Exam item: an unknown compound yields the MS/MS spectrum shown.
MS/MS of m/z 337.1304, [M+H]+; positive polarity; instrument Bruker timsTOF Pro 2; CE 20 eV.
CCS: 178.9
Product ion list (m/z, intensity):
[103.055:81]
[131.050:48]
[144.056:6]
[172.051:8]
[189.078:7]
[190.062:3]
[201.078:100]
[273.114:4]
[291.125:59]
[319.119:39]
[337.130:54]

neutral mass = 336.1222
fragments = 319.119 C18H15N4O2+; 291.125 C17H15N4O+; 201.078 C10H9N4O+; 189.078 C9H9N4O+; 172.051 C9H6N3O+; 144.056 C8H6N3+; 131.050 C9H7O+; 103.055 C8H7+
formula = C18H16N4O3
groups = carboxylic acid; amide; benzene ring; pyridine; pyrazole
smiles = O=C(NCC(C(=O)O)c1ccccc1)c1cc(-n2cccn2)ccn1
